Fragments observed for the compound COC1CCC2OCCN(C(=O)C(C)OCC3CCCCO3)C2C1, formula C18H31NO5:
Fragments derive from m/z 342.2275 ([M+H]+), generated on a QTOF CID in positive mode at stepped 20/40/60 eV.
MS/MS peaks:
> 30 % at m/z 81.071 [C6H9+] 99.081 [C6H11O+] 143.107 [C8H15O2+] 172.134 [C9H18NO2+] 342.228 [C18H32NO5+].
5–30 % at m/z 79.055 [C6H7+] 138.092 [C8H12NO+] 140.108 [C8H14NO+] 170.118 [C9H16NO2+] 198.150 [C11H20NO2+] 214.144 [C11H20NO3+] 310.202 [C17H28NO4+].
≤ 5 % at m/z 70.066 [C4H8N+] 77.039 [C6H5+] 98.061 [C5H8NO+] 111.081 [C7H11O+] 166.123 [C10H16NO+] 212.129 [C11H18NO3+] 226.144 [C12H20NO3+] 244.155 [C12H22NO4+].
